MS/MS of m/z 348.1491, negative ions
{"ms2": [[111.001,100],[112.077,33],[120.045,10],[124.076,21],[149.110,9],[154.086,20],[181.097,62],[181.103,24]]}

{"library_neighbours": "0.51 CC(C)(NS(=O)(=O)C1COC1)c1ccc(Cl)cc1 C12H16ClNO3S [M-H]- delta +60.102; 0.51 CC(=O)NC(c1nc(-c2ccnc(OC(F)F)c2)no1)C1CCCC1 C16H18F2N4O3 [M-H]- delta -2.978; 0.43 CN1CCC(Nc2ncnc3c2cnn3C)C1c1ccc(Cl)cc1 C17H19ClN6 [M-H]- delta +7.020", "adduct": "[M-H]-", "neutral_mass": "349.1557", "formula": "C18H24ClN3O2", "smiles": "CN1CCC(NC(=O)C2CCCC(=O)N2C)C1c1ccc(Cl)cc1", "instrument": "Bruker timsTOF Pro 2", "collision_energy": "60 eV", "ccs": "186.6"}
